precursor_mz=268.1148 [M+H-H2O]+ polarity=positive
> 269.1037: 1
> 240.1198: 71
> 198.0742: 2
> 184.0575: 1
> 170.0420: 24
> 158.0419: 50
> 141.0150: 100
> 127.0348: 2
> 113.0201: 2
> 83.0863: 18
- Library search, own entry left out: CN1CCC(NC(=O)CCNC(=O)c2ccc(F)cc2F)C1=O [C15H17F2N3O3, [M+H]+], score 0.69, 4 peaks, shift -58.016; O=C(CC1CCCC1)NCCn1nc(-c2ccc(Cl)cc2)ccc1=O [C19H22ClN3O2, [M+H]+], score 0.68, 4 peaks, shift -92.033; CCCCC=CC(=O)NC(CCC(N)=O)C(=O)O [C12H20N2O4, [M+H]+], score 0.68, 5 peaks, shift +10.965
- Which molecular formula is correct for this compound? C14H17F2NO3
- Assigned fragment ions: 240.1198 C13H16F2NO+, 170.0420 C8H6F2NO+, 158.0419 C7H6F2NO+, 141.0150 C7H3F2O+, 83.0863 C6H11+
- Molecular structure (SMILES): CCC(CC)(CNC(=O)c1cc(F)cc(F)c1)C(=O)O
- Instrument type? Bruker timsTOF Pro 2
- CE: 20 eV
- CCS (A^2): 163.2
